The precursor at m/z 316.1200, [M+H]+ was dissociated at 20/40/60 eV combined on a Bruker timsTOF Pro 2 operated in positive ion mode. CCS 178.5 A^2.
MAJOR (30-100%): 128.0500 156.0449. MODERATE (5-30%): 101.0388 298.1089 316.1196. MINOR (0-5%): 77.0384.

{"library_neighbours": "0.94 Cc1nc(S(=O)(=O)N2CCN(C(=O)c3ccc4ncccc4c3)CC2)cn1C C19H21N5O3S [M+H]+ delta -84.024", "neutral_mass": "315.1120", "formula": "C18H13N5O", "groups": "amide; benzene ring; pyridine", "smiles": "c1ccc2cccc(C(=O)Nc3cccc(-c4nnc[nH]4)c3)c2n1"}
